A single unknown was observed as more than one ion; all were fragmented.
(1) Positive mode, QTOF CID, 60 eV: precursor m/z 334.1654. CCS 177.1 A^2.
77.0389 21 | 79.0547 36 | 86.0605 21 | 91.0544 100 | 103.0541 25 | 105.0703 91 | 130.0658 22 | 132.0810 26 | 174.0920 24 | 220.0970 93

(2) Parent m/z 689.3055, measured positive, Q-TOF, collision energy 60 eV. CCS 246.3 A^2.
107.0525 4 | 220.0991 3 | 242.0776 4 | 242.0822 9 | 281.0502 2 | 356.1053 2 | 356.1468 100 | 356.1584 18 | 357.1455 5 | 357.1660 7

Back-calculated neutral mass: 333.1581 from 334.1654 as [M+H]+; 333.1581 from 689.3055 as [2M+Na]+.
{"formula": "C18H23NO5", "fragments": "from the [2M+Na]+ precursor, 356.1468 C18H23NNaO5+; 242.0822 C14H12NO3+; 242.0776 C12H13NNaO3+", "smiles": "O=C(O)C1CN(C(=O)C(OC2CCCC2)c2ccccc2)CCO1"}
